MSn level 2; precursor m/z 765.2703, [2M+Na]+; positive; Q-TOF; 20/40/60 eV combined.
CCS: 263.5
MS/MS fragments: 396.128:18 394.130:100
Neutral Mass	371.1401
Formula	C20H22ClN3O2
